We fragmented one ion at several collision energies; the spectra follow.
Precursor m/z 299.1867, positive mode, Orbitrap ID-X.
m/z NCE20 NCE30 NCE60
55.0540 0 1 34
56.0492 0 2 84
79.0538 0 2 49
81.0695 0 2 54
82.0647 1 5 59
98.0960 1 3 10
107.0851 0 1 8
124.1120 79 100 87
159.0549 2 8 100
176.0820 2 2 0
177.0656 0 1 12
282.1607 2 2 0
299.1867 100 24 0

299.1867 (C17H23N4O+) rules the low-energy spectrum, and 159.0549 (C9H7N2O+) rules the high-energy one.
What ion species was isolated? [M+H]+. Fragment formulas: 159.0549 C9H7N2O+, 124.1120 C8H14N+, 82.0647 C5H8N+, 81.0695 C6H9+, 79.0538 C6H7+, 56.0492 C3H6N+, 55.0540 C4H7+. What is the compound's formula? C17H22N4O. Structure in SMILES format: Cn1nc(C(=O)NC2CC3CCCC(C2)N3)c2ccccc21.
